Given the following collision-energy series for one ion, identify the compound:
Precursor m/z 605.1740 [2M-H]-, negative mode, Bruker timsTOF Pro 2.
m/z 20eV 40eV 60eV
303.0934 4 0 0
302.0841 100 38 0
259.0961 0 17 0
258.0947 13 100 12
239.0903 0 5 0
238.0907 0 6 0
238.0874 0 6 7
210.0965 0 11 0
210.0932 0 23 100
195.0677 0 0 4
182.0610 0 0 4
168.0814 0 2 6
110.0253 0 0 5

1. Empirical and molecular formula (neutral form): C16H14FNO4
2. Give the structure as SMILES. O=C(O)c1coc(C(=O)NCC2(c3ccccc3F)CC2)c1
